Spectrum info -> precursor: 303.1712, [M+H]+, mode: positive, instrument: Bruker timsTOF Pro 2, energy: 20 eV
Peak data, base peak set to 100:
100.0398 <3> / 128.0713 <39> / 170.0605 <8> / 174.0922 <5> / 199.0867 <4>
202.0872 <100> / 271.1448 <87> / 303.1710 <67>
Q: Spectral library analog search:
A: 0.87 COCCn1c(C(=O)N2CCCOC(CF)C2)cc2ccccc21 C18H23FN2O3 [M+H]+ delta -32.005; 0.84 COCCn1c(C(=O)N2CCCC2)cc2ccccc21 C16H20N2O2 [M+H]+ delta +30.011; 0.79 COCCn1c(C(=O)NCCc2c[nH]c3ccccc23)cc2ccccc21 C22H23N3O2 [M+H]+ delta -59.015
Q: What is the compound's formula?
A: C17H22N2O3
Q: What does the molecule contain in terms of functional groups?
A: amide, methoxy, benzene ring, indole
Q: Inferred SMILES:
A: CCOC1CN(C(=O)c2cc3ccccc3n2CCOC)C1
